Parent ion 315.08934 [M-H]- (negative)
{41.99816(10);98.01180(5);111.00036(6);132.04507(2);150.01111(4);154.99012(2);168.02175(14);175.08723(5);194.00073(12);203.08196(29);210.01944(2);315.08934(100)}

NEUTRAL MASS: 316.0979
CANDIDATE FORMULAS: C11H17F4N2O2P (+0.8 ppm), C12H18Cl2N6 (-1.2 ppm), C16H17N2O3P (-3.4 ppm), C17H17ClN2O2 (-3.9 ppm); 33 CHNOPSFCl formulas within 5 ppm
FORMULA: C17H17ClN2O2
FRAGMENTS: 203.08196 C11H11N2O2-, 194.00073 C9H5ClNO2-, 168.02175 C8H7ClNO-
SMILES: CC(NC(=O)CNC(=O)c1cccc(Cl)c1)c1ccccc1
INSTRUMENT: Orbitrap ID-X
COLLISION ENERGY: stepped or merged NCE 20/30/60
